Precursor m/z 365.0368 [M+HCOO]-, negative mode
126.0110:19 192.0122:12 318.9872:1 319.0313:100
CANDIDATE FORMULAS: C15H13ClN2O2S (-0.1 ppm), C10H13ClF4N2OS (+4.0 ppm), C16H5F5N2 (+4.1 ppm); 46 CHNOPSFCl formulas within 5 ppm
FORMULA: C15H13ClN2O2S
NEUTRAL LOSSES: CH2O2 (formic acid from the adduct) to 319.0313
SMILES: S=C(NCc1ccc2c(c1)OCO2)Nc1ccc(Cl)cc1
INSTRUMENT: Orbitrap ID-X
COLLISION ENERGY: NCE 15/20/60 merged
